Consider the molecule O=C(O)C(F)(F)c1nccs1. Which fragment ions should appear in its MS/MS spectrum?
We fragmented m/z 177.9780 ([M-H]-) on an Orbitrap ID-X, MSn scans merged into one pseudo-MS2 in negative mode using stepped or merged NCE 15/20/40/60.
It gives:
above 30% of base peak: [50.0033, 83.9911 [C3H2NS-], 133.9878 [C4H2F2NS-]]
5-30%: [41.9983, 56.9802, 111.9861 [C4H2NOS-]]
below 5%: [84.9752]
